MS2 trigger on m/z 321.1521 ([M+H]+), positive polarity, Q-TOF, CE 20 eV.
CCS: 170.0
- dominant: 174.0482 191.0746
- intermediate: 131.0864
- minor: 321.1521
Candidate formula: C16H18F2N4O. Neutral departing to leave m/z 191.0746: C10H10. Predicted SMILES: CC1(NC(=O)Nc2ccn(CC(F)F)n2)Cc2ccccc2C1. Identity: 1-[1-(2,2-difluoroethyl)-1H-pyrazol-3-yl]-3-(2-methyl-2,3-dihydro-1H-inden-2-yl)urea.
